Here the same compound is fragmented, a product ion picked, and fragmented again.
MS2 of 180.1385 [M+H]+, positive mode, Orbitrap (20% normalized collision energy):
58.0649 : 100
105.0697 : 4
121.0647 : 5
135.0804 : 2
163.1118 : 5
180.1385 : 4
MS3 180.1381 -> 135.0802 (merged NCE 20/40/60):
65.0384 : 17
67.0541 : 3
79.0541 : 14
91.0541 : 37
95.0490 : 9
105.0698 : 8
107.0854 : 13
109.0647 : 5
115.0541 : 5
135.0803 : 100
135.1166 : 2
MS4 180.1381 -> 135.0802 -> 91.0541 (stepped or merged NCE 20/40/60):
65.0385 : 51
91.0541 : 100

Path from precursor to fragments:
C11H18NO+ -(C2H7N)-> C9H11O+ -(C2H4O)-> C7H7+
Formula: C11H17NO
Class: Benzenoids > Phenol ethers
Smiles: Cc1cccc(C)c1OCC(C)N
Name: Mexiletine
